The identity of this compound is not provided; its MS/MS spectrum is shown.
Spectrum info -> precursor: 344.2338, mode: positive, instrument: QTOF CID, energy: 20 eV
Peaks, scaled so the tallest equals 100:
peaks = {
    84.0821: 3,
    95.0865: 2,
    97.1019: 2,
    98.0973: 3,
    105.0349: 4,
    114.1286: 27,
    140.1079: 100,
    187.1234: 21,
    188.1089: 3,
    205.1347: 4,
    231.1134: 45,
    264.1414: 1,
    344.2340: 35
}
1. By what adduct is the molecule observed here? [M+H]+
2. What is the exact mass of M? 343.2260
3. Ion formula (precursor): C20H30N3O2+
4. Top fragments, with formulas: 231.1134 C13H15N2O2+; 205.1347 C12H17N2O+; 187.1234 C12H15N2+; 140.1079 C8H14NO+; 114.1286 C7H16N+; 105.0349 C7H5O+; 84.0821 C5H10N+
5. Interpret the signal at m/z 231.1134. C13H15N2O2+
6. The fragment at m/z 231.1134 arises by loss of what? C7H15N
7. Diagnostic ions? 105.0349 = benzoyl; 84.0821 = tetrahydropyridinium (piperidine type)
8. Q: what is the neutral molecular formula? C20H29N3O2
9. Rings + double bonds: 8
10. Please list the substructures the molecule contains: amide; urea; benzene ring; piperidine; pyrrolidine
11. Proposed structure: CC(C)C1CCCN1C(=O)NC1CCN(C(=O)c2ccccc2)CC1
12. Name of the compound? N-(1-benzoylpiperidin-4-yl)-2-(propan-2-yl)pyrrolidine-1-carboxamide
